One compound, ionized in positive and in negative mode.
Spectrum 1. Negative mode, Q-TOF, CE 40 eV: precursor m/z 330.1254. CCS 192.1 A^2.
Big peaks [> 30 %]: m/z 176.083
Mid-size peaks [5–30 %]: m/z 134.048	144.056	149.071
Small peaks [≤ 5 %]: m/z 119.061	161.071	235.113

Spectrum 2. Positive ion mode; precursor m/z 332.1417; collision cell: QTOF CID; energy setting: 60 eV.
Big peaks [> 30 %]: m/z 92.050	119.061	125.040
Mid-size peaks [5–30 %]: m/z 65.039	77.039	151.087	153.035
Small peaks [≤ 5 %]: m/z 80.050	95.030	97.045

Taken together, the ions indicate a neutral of 331.1327 from 330.1254 as [M-H]-, 331.1344 from 332.1417 as [M+H]+.
Formula: C17H18FN3O3
Fragments: from the [M-H]- precursor, 176.083 C9H10N3O-; 149.071 C8H9N2O-; 144.056 C8H6N3-; 134.048 C7H6N2O-; 119.061 C7H7N2-
Smiles: COCc1ncc2c(n1)CCN(Cc1ccc(C(=O)O)cc1F)C2
